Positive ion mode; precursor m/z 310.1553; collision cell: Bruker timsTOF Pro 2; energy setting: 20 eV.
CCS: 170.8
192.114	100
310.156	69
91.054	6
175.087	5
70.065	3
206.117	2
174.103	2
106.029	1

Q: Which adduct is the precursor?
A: [M+H]+
Q: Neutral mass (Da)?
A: 309.1477
Q: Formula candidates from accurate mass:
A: C9H21FN7O2P (+0.6 ppm), C18H19N3O2 (+1.0 ppm), C17H24ClNO2 (-5.0 ppm), C13H19F4N3O (+5.2 ppm), C14H15N9 (+9.6 ppm); 27 CHNOPSFCl formulas within 10 ppm
Q: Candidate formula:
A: C18H19N3O2
Q: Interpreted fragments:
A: 192.114 C10H14N3O+, 175.087 C10H11N2O+, 91.054 C7H7+, 70.065 C4H8N+
Q: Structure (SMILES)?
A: O=C(NC1CCN(C(=O)Cc2ccccc2)C1)c1ccncc1
Q: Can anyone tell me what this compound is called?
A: N-[1-(2-phenylacetyl)pyrrolidin-3-yl]pyridine-4-carboxamide
